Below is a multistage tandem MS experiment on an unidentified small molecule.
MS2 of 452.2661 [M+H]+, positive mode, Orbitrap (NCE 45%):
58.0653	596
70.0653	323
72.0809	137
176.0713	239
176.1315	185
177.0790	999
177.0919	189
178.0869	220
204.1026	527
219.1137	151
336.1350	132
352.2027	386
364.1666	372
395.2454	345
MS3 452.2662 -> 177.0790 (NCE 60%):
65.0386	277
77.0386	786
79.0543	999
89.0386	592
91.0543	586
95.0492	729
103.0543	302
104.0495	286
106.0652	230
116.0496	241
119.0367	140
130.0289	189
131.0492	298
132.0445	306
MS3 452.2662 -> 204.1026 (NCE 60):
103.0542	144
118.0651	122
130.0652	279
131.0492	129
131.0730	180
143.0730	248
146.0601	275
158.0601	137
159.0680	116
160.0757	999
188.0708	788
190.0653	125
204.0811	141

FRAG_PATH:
C25H34N5O3+ -(C15H23N4O)-> C10H11NO2+
C25H34N5O3+ -(C13H20N4O)-> C12H14NO2+
Formula	C25H33N5O3
Smiles	CNC(=O)N1N=C(c2ccc(N3CCN(C)CC3)cc2)c2cc(OC)c(OC)cc2CC1C
Name	(rac)-BAY1238097
